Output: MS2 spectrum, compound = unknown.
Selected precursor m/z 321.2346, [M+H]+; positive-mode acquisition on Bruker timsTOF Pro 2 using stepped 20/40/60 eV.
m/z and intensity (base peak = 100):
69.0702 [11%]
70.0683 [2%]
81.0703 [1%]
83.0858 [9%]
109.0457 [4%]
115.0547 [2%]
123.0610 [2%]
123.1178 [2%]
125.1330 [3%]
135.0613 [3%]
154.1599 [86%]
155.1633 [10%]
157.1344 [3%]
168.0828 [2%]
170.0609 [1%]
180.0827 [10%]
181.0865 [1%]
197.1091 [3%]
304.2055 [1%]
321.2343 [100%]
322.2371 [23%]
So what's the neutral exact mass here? 320.2264
What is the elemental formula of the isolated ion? C19H30FN2O+
Major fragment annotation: 180.0827 C10H11FNO+; 154.1599 C10H20N+; 109.0457 C7H6F+; 83.0858 C6H11+; 69.0702 C5H9+
Peak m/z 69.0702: C5H9+
What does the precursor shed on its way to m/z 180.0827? C9H19N
Indicative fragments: 109.0457 = fluorobenzyl
Identify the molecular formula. C19H29FN2O
How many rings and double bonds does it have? 6
Annotated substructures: amide, secondary amine, benzene ring, aryl fluoride
Putative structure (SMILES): CC(C)C1CCC(NCC(Cc2ccc(F)cc2)C(N)=O)CC1
